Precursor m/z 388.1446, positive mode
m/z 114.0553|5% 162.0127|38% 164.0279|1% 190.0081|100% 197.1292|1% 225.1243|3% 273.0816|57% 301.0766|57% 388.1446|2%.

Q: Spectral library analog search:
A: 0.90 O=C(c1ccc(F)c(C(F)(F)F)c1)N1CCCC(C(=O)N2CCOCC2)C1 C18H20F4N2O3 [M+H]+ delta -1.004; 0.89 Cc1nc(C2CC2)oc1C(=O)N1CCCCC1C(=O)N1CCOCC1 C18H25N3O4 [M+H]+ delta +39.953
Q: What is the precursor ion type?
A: [M+H]+
Q: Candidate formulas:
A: C18H21N5O3S (+2.1 ppm), C23H18FN3O2 (-2.5 ppm), C14H24ClF6NO2 (-6.9 ppm), C16H20F3N5OS (+8.4 ppm); 111 CHNOPSFCl formulas within 10 ppm
Q: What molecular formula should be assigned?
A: C18H21N5O3S
Q: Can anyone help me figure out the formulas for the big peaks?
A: 301.0766 C14H13N4O2S+, 273.0816 C13H13N4OS+, 190.0081 C8H4N3OS+, 162.0127 C7H4N3S+, 114.0553 C5H8NO2+
Q: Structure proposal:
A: O=C(C1CCCCN1C(=O)c1cnc(-c2ncccn2)s1)N1CCOCC1
Q: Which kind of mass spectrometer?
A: Bruker timsTOF Pro 2
Q: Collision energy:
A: 20/40/60 eV combined
Q: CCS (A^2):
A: 194.6
